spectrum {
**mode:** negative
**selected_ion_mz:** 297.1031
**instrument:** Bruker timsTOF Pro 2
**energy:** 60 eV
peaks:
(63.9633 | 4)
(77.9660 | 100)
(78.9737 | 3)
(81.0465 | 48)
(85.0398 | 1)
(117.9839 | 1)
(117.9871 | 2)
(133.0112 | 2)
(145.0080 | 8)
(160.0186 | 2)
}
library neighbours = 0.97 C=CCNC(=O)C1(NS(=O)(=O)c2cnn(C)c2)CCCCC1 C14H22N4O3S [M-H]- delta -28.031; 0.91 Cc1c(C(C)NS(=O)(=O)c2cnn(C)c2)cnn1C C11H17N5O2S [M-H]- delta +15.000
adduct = [M-H]-
neutral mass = 298.1100
candidate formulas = C10H12F2N8O (+0.5 ppm), C12H18N4O3S (+1.4 ppm), C9H16F2N4O5 (+5.0 ppm); 37 CHNOPSFCl formulas within 10 ppm
formula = C12H18N4O3S
fragments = 145.0080 C4H5N2O2S-; 81.0465 C4H5N2-; 77.9660 NO2S-; 63.9633 O2S-
smiles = Cn1cc(S(=O)(=O)NC2CCC(=O)NC23CCC3)cn1
